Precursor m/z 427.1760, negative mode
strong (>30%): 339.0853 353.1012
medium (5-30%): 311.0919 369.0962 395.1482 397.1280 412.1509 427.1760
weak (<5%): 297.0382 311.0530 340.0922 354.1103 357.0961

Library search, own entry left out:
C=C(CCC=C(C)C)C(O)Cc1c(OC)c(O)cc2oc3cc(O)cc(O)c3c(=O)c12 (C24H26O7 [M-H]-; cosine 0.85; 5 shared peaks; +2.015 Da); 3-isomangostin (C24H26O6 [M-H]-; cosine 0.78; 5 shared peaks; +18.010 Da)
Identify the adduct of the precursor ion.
[M-H]-
Formulas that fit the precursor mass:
C12H29ClN10O3S (-0.1 ppm), C24H28O7 (-0.5 ppm), C14H30Cl2F4N6 (-2.9 ppm); 76 CHNOPSFCl formulas within 5 ppm
Which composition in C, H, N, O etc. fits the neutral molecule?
C24H28O7
Which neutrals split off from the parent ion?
CH4O (methanol) to 395.1482
What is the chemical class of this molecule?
Organoheterocyclic compounds > Benzopyrans > 1-benzopyrans
Assign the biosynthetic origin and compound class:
Shikimates and Phenylpropanoids > Xanthones
Which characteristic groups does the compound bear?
phenol, alcohol, methoxy, benzene ring, prenyl
Annotation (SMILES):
COc1c(O)cc2oc3cc(O)c(CC=C(C)C)c(O)c3c(=O)c2c1CCC(C)(C)O
What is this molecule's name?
Garcinone d
Reported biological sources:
Garcinia mangostana, Garcinia morella, Garcinia dulcis, among others
MS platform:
Orbitrap ID-X
Which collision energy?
45% (normalized)
